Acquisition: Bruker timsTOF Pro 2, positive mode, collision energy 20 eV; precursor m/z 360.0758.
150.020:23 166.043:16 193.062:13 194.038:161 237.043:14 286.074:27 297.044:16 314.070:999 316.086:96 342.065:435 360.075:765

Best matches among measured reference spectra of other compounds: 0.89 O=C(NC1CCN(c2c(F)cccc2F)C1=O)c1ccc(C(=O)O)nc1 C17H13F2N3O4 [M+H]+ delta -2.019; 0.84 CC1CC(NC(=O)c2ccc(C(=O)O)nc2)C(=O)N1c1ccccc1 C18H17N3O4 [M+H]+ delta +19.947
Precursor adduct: [M+H]+
Candidate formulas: C12H11F2N5O6 (+2.2 ppm), C10H16F2N3O7P (-2.4 ppm), C17H14ClN3O4 (+3.5 ppm), C15H18FNO4S2 (+6.7 ppm), C18H9N5O4 (+8.5 ppm); 118 CHNOPSFCl formulas within 10 ppm
Anyone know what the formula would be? C17H14ClN3O4
Give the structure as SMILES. O=C(NC1CCN(c2cccc(Cl)c2)C1=O)c1ccc(C(=O)O)nc1
Name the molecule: 5-{[1-(3-chlorophenyl)-2-oxopyrrolidin-3-yl]carbamoyl}pyridine-2-carboxylic acid
